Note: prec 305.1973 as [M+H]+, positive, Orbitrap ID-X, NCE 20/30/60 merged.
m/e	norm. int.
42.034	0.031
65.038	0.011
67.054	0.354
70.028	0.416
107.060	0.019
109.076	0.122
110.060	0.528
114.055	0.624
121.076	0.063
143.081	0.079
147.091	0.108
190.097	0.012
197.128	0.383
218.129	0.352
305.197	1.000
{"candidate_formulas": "C16H24N4O2 (+0.3 ppm), C16H32OS2 (+1.9 ppm), C9H24N10S (-1.9 ppm), C13H25FN4O3 (-3.4 ppm), C11H24F4N4O (+4.6 ppm); 7 CHNOPSFCl formulas within 5 ppm", "formula": "C16H24N4O2", "precursor_ion": "C16H25N4O2+", "groups": "urea; pyridine; piperidine; morpholine", "smiles": "c1ccc(N(C)C2CCN(C(=O)N3CCOCC3)CC2)nc1"}
